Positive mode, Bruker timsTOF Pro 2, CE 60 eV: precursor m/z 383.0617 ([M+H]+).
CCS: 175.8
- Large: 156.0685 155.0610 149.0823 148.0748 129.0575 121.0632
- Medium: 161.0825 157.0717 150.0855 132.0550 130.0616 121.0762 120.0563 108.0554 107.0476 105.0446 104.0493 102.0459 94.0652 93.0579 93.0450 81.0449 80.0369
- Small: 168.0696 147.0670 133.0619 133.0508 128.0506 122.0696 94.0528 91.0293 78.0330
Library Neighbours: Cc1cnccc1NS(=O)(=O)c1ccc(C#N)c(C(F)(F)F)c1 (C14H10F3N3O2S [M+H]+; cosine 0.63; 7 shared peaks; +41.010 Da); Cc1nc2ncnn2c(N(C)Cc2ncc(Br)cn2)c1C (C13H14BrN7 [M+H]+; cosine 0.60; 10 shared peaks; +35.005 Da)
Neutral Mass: 382.0542
Formula: C17H15BrN6
Groups: benzene ring, pyridine, pyrazole, aryl bromide
Smiles: Cc1n[nH]c2ncc(NCc3c[nH]nc3-c3ccc(Br)cc3)cc12
